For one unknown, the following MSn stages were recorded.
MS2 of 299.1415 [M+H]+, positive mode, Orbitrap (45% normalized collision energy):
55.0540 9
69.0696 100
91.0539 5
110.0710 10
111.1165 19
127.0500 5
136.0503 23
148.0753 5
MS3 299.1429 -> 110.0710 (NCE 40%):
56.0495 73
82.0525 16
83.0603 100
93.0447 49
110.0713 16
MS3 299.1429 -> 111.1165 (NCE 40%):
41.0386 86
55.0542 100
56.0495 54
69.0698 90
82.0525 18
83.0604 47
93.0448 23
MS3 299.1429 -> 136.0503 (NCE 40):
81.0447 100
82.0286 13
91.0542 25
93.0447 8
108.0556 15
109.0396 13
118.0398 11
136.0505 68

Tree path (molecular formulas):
C14H23N2O3S+ -(C6H8N2O3S)-> C8H15+
FORMULA: C14H22N2O3S
SMILES: CC1CC(C)CC(c2nc(C3(S(C)(=O)=O)CC3)no2)C1
